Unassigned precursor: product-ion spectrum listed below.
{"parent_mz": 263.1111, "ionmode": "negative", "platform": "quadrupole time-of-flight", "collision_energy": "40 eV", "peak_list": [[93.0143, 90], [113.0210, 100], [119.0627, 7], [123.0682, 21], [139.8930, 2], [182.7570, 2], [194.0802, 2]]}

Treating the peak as [M-H]- leaves a neutral of 263.1111 + 1.0073 = 264.1184 Da.
At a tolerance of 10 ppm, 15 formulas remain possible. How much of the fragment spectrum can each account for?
C13H14F2N4 -1.0 ppm, 98%
C10H15F3N4O -5.4 ppm, 98%
C8H17FN6OS +5.7 ppm, 98%
Parsimony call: C13H14F2N4 (-1.0 ppm, RDBE 8) beats C10H15F3N4O, which covers the fragments equally but needs more heteroatom kinds.
Diagnostic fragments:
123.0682 C5H7N4-, loss of C8H6F2
113.0210 C6H3F2-, loss of C7H10N4
93.0143 C6H2F-, loss of C7H11FN4
Matched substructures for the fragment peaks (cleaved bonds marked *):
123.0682 *Nc1nnc(C2CC2)n1*
113.0210 *c1ccc(F)c(F)c1
We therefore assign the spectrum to N(Cc1ccc(F)c(F)c1)c1nnc(C2CC2)n1C, a compound of formula C13H14F2N4.
